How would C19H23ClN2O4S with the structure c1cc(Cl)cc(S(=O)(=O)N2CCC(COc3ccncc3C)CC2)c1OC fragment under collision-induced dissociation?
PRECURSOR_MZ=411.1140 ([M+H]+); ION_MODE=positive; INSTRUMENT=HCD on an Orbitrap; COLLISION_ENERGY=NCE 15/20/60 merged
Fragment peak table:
{"peaks": {"302.0611": [100.0, "C13H17ClNO3S+"],"222.9828": 8.2,"204.9723": [9.6, "C7H6ClO3S+"],"157.0050": 9.0,"141.0101": [3.6, "C7H6ClO+"],"139.0057": 10.2,"129.0100": [7.5, "C6H6ClO+"],"113.0151": [29.5, "C6H6Cl+"],"105.0446": 4.5,"97.0885": [3.3, "C6H11N+"],"95.0490": [10.1, "C6H7O+"],"77.0384": [7.2, "C6H5+"]}}
